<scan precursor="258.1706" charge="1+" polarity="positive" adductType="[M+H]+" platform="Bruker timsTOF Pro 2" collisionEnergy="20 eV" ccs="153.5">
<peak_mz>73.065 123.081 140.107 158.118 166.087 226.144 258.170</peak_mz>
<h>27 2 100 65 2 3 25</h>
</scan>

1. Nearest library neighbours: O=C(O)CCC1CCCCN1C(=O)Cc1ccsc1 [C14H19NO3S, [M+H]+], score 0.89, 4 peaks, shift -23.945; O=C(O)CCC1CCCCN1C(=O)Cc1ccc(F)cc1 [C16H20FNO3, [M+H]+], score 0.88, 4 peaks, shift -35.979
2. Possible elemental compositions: C13H23NO4 (+2.4 ppm), C14H19N5 (-2.8 ppm), C11H20FN5O (-7.3 ppm), C14H24FNS (+7.7 ppm), C13H24ClN3 (-9.9 ppm)
3. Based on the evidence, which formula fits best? C13H23NO4
4. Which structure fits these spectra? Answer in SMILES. CCC(OC)C(=O)N1CCCCC1CCC(=O)O
5. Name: 3-[1-(2-methoxybutanoyl)piperidin-2-yl]propanoic acid
